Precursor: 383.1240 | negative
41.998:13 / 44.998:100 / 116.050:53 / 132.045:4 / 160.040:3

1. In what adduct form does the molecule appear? [M+HCOO]-
2. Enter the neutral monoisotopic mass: 338.1267
3. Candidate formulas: C7H18F4N8OS (-0.7 ppm), C16H22ClF3O2 (-0.7 ppm), C12H20F6N2S (+1.9 ppm), C19H18N2O4 (-2.5 ppm), C12H23F4O4P (-3.6 ppm); 35 CHNOPSFCl formulas within 5 ppm
4. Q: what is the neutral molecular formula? C19H18N2O4
5. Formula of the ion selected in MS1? C20H19N2O6-
6. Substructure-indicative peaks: 41.998 = cyanate
7. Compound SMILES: CC(C(=O)c1ccccc1)C1(O)C(=O)N(CC(N)=O)c2ccccc21
8. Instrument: Orbitrap ID-X
9. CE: NCE 60%
